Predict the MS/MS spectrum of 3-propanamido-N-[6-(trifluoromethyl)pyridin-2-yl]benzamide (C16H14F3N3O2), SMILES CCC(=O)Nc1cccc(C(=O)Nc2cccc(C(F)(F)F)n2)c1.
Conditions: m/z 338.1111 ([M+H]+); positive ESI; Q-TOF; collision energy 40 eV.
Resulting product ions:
    92.0502=72
    103.0543=21
    120.0452=28
    120.0812=89 = C8H10N+
    133.0526=34 = C8H7NO+
    146.0216=136 = C6H3F3N+
    148.0760=532 = C9H10NO+
    157.0768=60
    164.0320=28
    176.0710=1000 = C10H10NO2+
    244.0691=24
    320.1016=73 = C16H13F3N3O+
